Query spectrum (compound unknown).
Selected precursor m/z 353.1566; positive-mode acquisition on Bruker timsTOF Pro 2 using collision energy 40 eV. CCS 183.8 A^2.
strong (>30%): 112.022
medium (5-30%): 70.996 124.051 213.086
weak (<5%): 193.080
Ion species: [M+H]+. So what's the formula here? C15H21FN6OS. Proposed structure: Cc1nc(CN2CC(F)CC2CNC(=O)Nc2cnn(C)c2)cs1.
